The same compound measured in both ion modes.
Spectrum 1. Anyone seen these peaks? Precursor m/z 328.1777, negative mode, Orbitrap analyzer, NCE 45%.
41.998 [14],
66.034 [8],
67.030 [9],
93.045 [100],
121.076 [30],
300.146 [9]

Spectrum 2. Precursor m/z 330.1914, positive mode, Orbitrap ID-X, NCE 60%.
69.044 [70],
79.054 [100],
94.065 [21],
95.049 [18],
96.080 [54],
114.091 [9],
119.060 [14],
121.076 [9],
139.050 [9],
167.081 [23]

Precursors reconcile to 329.1850 from 328.1777 as [M-H]-; 329.1841 from 330.1914 as [M+H]+.
Q: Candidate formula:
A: C17H23N5O2
Q: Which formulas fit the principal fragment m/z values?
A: from the [M-H]- precursor, 300.146 C15H18N5O2-, 121.076 C7H9N2-, 93.045 C5H5N2-, 67.030 C3H3N2-, 41.998 CNO-
Q: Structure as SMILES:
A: O=C(NC1CC(Cn2cccn2)CC1O)c1[nH]ncc1C1CCC1
